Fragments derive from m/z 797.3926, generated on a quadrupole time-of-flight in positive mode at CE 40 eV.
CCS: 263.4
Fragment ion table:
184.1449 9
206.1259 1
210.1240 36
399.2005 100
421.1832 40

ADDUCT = [2M+H]+
NEUTRAL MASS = 398.1930
FORMULA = C19H25F3N4O2
FRAGMENTS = 399.2005 C19H26F3N4O2+, 210.1240 C10H16N3O2+, 184.1449 C9H18N3O+
SMILES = O=C(NCc1ccccc1CC(F)(F)F)N1CCC(N2CCCNC2=O)CC1
NAME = 4-(2-oxo-1,3-diazinan-1-yl)-N-{[2-(2,2,2-trifluoroethyl)phenyl]methyl}piperidine-1-carboxamide
